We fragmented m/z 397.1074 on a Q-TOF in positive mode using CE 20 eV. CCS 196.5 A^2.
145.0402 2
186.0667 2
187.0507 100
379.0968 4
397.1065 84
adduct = [M+H]+
candidate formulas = C20H17ClN4O3 (+3.0 ppm), C15H17FN6O4S (-3.7 ppm), C10H20F4N6O2S2 (-6.1 ppm), C10H27Cl2N6O2PS (-7.5 ppm), C10H18Cl2F4N8 (+8.5 ppm); 204 CHNOPSFCl formulas within 10 ppm
formula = C20H17ClN4O3
smiles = Cc1onc(-c2ccccn2)c1C(=O)NC1CCN(c2ccc(Cl)cc2)C1=O
